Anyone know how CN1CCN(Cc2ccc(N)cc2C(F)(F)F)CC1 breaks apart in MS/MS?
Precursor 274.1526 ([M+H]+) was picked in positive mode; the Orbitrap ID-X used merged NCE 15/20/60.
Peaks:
174.0525:1.000  101.1071:0.683  274.1526:0.262  58.0649:0.053  127.0352:0.026  124.0554:0.025
